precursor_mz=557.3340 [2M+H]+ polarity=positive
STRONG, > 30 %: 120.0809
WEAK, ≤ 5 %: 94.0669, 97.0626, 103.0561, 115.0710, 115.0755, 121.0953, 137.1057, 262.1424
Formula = C15H22N2O3
Groups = amide; alcohol; primary amine; benzene ring
Smiles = CC(N)c1ccc(NC(=O)C2(CO)CCOCC2)cc1
Instrument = Bruker timsTOF Pro 2
Collision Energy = 60 eV
Ccs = 238.4
